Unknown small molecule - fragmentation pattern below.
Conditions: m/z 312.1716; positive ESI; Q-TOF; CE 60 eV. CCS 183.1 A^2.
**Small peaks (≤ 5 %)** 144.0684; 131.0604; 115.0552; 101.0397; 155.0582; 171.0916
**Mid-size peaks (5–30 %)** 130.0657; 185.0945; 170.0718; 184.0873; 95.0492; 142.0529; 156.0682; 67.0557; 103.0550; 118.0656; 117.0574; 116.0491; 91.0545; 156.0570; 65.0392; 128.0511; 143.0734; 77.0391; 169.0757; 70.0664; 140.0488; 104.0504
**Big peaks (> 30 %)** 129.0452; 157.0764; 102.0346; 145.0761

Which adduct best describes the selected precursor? [M+H-H2O]+. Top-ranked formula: C18H23N3O3. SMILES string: C1CN(Cc2cn3cccc(C(=O)OC)c3n2)C(C2CCC2)CO1.
